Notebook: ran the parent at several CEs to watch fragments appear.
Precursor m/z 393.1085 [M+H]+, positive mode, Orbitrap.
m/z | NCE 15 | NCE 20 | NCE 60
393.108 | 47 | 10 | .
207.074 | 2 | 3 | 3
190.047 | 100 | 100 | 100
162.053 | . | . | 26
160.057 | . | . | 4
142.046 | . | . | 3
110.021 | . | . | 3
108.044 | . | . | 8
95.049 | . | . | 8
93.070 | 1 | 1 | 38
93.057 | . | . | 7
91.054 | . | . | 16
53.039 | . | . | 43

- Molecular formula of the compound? C16H19F3N2O4S
- Annotated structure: O=C(NCc1ccc(OCC(F)(F)F)nc1)C1CC12CCS(=O)(=O)CC2
